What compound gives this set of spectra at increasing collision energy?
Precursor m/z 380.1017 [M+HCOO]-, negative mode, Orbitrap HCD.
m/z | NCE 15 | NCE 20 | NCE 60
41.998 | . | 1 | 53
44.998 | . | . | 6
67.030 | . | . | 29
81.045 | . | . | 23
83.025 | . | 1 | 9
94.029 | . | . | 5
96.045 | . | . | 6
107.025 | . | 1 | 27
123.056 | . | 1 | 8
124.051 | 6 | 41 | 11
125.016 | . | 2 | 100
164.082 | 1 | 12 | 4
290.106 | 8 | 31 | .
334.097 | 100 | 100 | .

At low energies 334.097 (C16H17ClN3O3-) dominates the spectrum; 125.016 (C7H6Cl-) does so at high energies.
{"formula": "C16H18ClN3O3", "smiles": "CC(C)(Cc1ccccc1Cl)NC(=O)Cn1ccc(C(=O)O)n1"}
